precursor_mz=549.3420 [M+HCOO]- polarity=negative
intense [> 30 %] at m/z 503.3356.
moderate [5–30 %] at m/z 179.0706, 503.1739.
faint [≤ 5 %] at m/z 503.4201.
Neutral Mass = 504.3451
Candidate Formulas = C25H48F4O5 (0.0 ppm), C30H48O6 (-2.6 ppm), C31H52OS2 (-4.3 ppm), C21H45ClN10O2 (+4.5 ppm); 38 CHNOPSFCl formulas within 5 ppm
Formula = C30H48O6
Class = Lipids and lipid-like molecules > Prenol lipids > Triterpenoids
Np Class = Terpenoids / Triterpenoids
Smiles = CC1CCC2(C(=O)O)CCC3(C)C(=CCC4C5(C)CC(O)C(O)C(C)(CO)C5CCC43C)C2C1(C)O
Name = Myrianthic acid
Instrument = Orbitrap ID-X
Collision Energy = NCE 15%
